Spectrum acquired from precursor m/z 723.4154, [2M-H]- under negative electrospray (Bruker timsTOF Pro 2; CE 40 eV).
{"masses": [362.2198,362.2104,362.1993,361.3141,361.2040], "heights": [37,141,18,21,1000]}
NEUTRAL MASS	362.2107
FORMULA	C22H26N4O
FRAGMENTS	361.2040 C22H25N4O-
